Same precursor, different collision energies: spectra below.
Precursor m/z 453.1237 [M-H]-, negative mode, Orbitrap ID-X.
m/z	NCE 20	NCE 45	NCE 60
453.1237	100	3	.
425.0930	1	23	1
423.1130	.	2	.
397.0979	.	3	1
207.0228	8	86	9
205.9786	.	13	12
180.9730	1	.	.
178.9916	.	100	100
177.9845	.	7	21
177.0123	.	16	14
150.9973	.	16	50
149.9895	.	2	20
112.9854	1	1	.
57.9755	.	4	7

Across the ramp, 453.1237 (C22H21N4O5S-) is the base peak at the low end and 178.9916 (C7H3N2O2S-) at the high end.
1. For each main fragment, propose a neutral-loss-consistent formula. 425.0930 C20H17N4O5S-, 207.0228 C9H7N2O2S-, 205.9786 C8H2N2O3S-, 178.9916 C7H3N2O2S-, 177.9845 C7H2N2O2S-, 177.0123 C8H5N2OS-, 150.9973 C6H3N2OS-, 149.9895 C6H2N2OS-
2. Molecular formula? C22H22N4O5S
3. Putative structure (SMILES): Cn1ccc(C(=O)N2CCCCC2C(=O)Nc2nc3cc4c(cc3s2)OCCO4)cc1=O
